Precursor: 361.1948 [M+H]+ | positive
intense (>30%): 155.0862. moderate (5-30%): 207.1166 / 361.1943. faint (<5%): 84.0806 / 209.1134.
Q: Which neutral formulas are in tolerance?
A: C16H31ClF2O4 (-1.0 ppm), C20H28N2O2S (+1.0 ppm), C10H29N6O6P (-3.0 ppm); 60 CHNOPSFCl formulas within 10 ppm
Q: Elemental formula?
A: C20H28N2O2S
Q: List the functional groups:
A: tertiary amine, sulfonamide, benzene ring, piperidine
Q: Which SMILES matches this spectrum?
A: CCCS(=O)(=O)NC1CCN(C(C)c2ccc3ccccc3c2)CC1
Q: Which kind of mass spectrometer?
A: Bruker timsTOF Pro 2
Q: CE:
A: 20 eV
Q: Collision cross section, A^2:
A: 187.8
